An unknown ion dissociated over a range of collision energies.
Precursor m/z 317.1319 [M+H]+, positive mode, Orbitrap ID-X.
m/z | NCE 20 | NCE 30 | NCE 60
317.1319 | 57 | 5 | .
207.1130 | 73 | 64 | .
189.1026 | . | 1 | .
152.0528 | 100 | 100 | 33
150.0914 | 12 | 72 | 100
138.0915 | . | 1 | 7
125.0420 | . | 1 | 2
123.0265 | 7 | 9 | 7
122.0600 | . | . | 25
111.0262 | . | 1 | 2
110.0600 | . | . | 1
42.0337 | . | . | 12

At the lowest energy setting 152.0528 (C8H10NS+) is the base peak; at the highest, 150.0914 (C9H12NO+) is.
1. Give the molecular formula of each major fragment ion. 207.1130 C11H15N2O2+; 152.0528 C8H10NS+; 150.0914 C9H12NO+; 122.0600 C7H8NO+; 42.0337 C2H4N+
2. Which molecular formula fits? C17H20N2O2S
3. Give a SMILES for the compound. CCOc1ccc(NC(=O)CN2CCc3sccc3C2)cc1
